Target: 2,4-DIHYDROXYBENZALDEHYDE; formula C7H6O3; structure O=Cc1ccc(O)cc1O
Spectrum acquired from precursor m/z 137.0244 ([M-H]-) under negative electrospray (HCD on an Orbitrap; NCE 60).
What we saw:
- abundant, over 30%: 91.0185 [C6H3O-] 65.0028 41.0029
- less abundant, 5 to 30%: 93.0341 [C6H5O-] 67.0185 65.0392 [C5H5-] 63.0236 [C5H3-] 49.0079
